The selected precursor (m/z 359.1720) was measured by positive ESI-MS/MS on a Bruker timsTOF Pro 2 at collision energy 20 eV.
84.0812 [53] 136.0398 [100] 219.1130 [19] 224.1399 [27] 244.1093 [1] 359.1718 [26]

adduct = [M+H]+
candidate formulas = C18H22N4O4 (+1.7 ppm), C19H18N8 (-2.0 ppm), C21H21F3N2 (-2.7 ppm), C17H26O8 (+5.5 ppm), C12H27ClN4O6 (+7.8 ppm); 67 CHNOPSFCl formulas within 10 ppm
formula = C18H22N4O4
fragments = 224.1399 C11H18N3O2+, 219.1130 C12H15N2O2+, 136.0398 C7H6NO2+, 84.0812 C5H10N+
name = 6-methyl-5-(2-{5-[(2R)-oxolan-2-yl]-1,3,4-oxadiazol-2-yl}piperidine-1-carbonyl)pyridin-2-ol
smiles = Cc1nc(O)ccc1C(=O)N1CCCCC1c1nnc(C2CCCO2)o1
